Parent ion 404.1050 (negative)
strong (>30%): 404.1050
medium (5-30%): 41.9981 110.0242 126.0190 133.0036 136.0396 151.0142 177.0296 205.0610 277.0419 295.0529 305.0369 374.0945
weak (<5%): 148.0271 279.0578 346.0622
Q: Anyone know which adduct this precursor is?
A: [M-H]-
Q: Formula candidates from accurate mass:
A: C14H17F6N3O4 (-0.1 ppm), C13H26F2N3O3PS2 (+0.4 ppm), C23H20NO4P (-1.8 ppm), C10H25ClN7O4PS (+1.9 ppm), C19H17F2N3O5 (-3.3 ppm); 89 CHNOPSFCl formulas within 5 ppm
Q: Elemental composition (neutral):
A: C19H17F2N3O5
Q: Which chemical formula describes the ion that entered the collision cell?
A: C19H16F2N3O5-
Q: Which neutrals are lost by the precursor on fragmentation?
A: CH2O (formaldehyde) to 374.0945
Q: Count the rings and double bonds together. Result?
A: 12
Q: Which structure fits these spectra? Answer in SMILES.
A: CC1COC2Cn3cc(C(=O)NCc4ccc(F)cc4F)c(=O)c(O)c3C(=O)N12
Q: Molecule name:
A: Cabotegravir
Q: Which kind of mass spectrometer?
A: Orbitrap ID-X
Q: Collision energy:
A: stepped or merged NCE 20/45/60
